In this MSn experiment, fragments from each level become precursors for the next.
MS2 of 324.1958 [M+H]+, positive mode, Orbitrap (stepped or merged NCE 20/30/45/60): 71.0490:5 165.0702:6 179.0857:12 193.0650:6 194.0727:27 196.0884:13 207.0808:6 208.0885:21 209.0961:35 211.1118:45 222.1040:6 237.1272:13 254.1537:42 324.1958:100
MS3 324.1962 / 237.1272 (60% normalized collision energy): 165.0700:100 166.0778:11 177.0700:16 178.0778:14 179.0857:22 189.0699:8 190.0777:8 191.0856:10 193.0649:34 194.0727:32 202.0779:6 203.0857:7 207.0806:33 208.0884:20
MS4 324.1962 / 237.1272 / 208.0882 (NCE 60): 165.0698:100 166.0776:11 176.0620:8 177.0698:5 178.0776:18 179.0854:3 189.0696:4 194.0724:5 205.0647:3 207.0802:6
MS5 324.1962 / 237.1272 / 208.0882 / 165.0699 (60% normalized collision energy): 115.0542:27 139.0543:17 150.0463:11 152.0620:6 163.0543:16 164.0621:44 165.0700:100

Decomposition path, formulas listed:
C21H26NO2+, minus C4H9NO gives C17H17O+, minus C2H5 gives C15H12O+, minus C2H3O gives C13H9+
Formula	C21H25NO2
Smiles	CCCC(=O)N1CCc2c(-c3ccc(OC)cc3)cccc2C1C
Name	1-[5-(4-METHOXYPHENYL)-1-METHYL-1,2,3,4-TETRAHYDROISOQUINOLIN-2-YL]BUTAN-1-ONE
